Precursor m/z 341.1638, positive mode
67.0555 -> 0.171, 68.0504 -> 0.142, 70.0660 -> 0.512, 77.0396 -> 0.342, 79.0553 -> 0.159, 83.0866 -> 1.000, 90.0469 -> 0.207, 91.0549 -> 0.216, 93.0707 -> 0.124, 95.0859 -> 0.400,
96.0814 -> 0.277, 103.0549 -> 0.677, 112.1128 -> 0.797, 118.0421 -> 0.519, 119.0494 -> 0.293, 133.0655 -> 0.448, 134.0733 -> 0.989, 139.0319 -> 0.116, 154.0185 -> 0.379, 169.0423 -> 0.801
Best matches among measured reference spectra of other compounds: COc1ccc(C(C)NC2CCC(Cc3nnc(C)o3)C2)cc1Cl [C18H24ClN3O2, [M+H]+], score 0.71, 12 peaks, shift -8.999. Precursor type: [M+H]+. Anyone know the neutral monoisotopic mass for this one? 340.1554. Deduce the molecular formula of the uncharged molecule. C17H25ClN2O3. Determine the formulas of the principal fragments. 169.0423 C9H10ClO+, 112.1128 C7H14N+, 83.0866 C6H11+. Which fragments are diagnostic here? 91.0549 = benzyl/tropylium, 77.0396 = phenyl. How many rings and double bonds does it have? 6. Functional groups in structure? alcohol, methoxy, urea, benzene ring, aryl chloride. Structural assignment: COc1ccc(CCNC(=O)N2CCCC(C)(O)CC2)c(Cl)c1. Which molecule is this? N-[2-(2-chloro-4-methoxyphenyl)ethyl]-4-hydroxy-4-methylazepane-1-carboxamide. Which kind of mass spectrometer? Bruker timsTOF Pro 2. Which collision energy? 60 eV. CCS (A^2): 175.1.
